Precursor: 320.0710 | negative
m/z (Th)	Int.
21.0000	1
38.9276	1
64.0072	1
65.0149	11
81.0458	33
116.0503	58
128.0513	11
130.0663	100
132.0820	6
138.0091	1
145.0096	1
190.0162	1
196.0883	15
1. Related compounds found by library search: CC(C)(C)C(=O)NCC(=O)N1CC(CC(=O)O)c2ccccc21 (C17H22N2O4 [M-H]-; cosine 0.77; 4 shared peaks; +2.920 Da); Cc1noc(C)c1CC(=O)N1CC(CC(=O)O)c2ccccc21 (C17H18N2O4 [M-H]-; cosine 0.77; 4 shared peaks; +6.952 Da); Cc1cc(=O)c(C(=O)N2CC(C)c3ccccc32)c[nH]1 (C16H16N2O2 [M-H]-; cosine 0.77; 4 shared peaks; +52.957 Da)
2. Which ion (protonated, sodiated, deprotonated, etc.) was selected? [M-H]-
3. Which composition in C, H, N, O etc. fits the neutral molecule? C14H15N3O4S
4. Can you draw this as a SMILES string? Cn1ccc(S(=O)(=O)N2CC(CC(=O)O)c3ccccc32)n1
5. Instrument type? Bruker timsTOF Pro 2
6. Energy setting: 60 eV
7. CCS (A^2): 166.4
